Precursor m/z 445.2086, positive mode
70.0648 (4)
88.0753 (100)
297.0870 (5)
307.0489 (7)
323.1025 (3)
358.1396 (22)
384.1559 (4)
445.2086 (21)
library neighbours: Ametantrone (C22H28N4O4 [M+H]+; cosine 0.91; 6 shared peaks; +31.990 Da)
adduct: [M+H]+
formula: C22H28N4O6
precursor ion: C22H29N4O6+
class: Benzenoids > Anthracenes > Anthraquinones
smiles: O=C1c2c(O)ccc(O)c2C(=O)c2c(NCCNCCO)ccc(NCCNCCO)c21
name: mitoxantrone
instrument: Orbitrap ID-X
collision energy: NCE 20%
